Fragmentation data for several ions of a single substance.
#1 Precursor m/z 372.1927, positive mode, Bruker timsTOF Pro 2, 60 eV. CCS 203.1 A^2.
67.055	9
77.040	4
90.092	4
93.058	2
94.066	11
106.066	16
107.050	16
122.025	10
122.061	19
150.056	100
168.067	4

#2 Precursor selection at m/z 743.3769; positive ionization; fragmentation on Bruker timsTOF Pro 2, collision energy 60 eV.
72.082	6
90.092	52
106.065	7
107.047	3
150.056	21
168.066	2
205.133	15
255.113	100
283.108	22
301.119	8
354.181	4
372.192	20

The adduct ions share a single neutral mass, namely 371.1854 from 372.1927 as [M+H]+, 371.1848 from 743.3769 as [2M+H]+.
{"formula": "C20H25N3O4", "fragments": "from the [2M+H]+ precursor, 372.192 C20H26N3O4+, 283.108 C16H15N2O3+, 255.113 C15H15N2O2+, 150.056 C8H8NO2+, 90.092 C4H12NO+", "smiles": "c1cc(NC(=O)c2coc(C3CCC3)n2)ccc1CC(=O)NC(CC)CO"}
